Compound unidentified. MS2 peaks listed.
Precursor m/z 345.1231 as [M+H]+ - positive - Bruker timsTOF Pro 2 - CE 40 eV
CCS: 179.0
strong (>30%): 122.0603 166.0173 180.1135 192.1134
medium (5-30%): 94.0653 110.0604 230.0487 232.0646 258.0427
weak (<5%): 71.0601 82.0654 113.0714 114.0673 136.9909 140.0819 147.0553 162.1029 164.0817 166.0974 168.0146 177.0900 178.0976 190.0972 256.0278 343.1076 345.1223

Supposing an [M+H]+ ion, M works out to 345.1231 - 1.0073 = 344.1158 Da.
Formula: C16H17ClN6O, +1.7 ppm, RDBE 11 (one of 81 candidates at 10 ppm).
Identify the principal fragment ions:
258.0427 C13H9ClN3O+, loss of C3H9N3
192.1134 C10H14N3O+, loss of C6H4ClN3
180.1135 C9H14N3O+, loss of C7H4ClN3
166.0173 C7H5ClN3+, loss of C9H13N3O
140.0819 C6H10N3O+, loss of C10H8ClN3
Bond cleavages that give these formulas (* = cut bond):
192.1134 *CCC(C*)c1cc(O)nc(N(C)C)n1
140.0819 *c1cc(O)nc(N(C)C)n1
Correct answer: CN(C)c1nc(O)cc(C2CCN(c3nccc(C#N)c3Cl)C2)n1 with formula C16H17ClN6O
